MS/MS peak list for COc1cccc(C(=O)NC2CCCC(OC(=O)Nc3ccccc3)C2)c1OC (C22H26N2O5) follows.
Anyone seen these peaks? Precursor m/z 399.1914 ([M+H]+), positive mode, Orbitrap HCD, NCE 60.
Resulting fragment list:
s (over 30%) | 165.054 [C9H9O3+]
m (5 to 30%) | 81.069 [C6H9+], 122.036 [C7H6O2+]
w (up to 5%) | 150.031 [C8H6O3+], 168.042
